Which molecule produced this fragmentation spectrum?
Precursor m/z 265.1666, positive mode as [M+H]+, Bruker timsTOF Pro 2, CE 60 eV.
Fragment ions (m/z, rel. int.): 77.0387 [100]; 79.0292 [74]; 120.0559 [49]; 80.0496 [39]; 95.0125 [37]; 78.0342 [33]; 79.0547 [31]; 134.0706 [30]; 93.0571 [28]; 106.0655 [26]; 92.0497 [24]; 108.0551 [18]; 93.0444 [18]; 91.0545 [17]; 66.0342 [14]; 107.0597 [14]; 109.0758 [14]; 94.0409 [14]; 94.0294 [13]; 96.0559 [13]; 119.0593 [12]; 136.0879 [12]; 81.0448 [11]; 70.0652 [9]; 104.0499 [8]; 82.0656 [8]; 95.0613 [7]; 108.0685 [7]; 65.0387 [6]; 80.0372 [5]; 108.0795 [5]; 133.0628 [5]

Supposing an [M+H]+ ion, M works out to 265.1666 - 1.0073 = 264.1593 Da.
Considering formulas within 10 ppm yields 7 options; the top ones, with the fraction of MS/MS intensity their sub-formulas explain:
C10H21FN4O3 -1.7 ppm, 12%
C13H20N4O2 +2.6 ppm, 98%
C11H25N2O3P -3.6 ppm, 14%
Chosen: C13H20N4O2. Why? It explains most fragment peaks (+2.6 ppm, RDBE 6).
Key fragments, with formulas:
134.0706 C7H8N3+, loss of C6H13NO2
120.0559 C6H6N3+, loss of C7H15NO2
108.0551 C5H6N3+, loss of C8H15NO2
94.0409 C4H4N3+, loss of C9H17NO2
80.0496 C5H6N+, loss of C8H15N3O2
79.0547 C6H7+, loss of C7H14N4O2
79.0292 C4H3N2+, loss of C9H18N2O2
78.0342 C5H4N+, loss of C8H17N3O2
66.0342 C4H4N+, loss of C9H17N3O2
The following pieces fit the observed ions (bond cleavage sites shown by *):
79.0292 *c1ccc(*)nn1
The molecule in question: N-ethyl-6-(2-methyl-1,4-oxazepan-4-yl)pyridazine-3-carboxamide (C13H20N4O2), SMILES CCNC(=O)c1ccc(N2CCCOC(C)C2)nn1.
